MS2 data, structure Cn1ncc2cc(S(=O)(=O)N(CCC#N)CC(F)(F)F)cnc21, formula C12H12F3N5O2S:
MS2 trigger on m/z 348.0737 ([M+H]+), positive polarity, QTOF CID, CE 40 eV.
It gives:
(132.056,999);(196.018,395);(148.051,240);(160.062,186);(120.056,50);(198.015,37);(105.045,22)
CCS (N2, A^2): 166.1
